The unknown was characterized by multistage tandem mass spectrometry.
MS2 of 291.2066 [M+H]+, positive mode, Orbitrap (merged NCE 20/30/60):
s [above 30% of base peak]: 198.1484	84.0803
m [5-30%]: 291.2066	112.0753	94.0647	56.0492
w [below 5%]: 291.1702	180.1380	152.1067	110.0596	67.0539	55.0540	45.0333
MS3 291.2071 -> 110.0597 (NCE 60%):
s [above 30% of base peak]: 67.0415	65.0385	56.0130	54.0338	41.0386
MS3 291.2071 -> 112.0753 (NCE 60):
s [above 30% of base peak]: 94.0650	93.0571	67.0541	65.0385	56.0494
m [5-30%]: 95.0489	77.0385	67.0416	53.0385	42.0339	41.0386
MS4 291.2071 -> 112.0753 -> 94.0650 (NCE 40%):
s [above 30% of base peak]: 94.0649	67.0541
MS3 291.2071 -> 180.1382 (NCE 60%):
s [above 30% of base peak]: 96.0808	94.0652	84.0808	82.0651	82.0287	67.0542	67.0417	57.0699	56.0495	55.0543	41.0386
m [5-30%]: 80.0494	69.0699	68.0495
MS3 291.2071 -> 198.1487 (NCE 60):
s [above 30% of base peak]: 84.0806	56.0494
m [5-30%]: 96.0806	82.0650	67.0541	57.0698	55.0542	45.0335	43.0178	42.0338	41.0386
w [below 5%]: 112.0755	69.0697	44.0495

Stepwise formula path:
C17H27N2O2+ -(C11H19NO)-> C6H8NO+
C17H27N2O2+ -(C11H17NO)-> C6H10NO+ -(H2O)-> C6H8N+
C17H27N2O2+ -(C6H9NO)-> C11H18NO+
C17H27N2O2+ -(C6H7N)-> C11H20NO2+
{"formula": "C17H26N2O2", "smiles": "CCC(C)C(O)C(=O)N1CCCC(Nc2ccccc2)C1"}
